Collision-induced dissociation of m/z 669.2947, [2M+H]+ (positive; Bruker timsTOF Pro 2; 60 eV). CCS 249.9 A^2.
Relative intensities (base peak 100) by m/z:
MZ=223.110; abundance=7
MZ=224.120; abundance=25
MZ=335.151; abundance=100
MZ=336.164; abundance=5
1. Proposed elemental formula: C19H18N4O2
2. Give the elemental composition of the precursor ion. C38H37N8O4+
3. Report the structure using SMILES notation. Cc1nc2cc(NC(=O)C3CCC(=O)N3)ccc2n1-c1ccccc1
